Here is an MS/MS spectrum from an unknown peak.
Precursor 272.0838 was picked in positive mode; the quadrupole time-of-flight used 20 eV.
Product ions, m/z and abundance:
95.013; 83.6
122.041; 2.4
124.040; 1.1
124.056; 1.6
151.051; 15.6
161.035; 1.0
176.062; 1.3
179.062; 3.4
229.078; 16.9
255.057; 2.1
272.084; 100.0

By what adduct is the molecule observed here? [M+H]+. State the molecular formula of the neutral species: C14H10FN3O2. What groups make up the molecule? amide; benzene ring; furan; pyrazole; aryl fluoride. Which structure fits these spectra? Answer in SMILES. c1cocc1C(=O)Nc1cnn(-c2ccccc2F)c1. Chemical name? N-[1-(2-fluorophenyl)-1H-pyrazol-4-yl]furan-3-carboxamide.
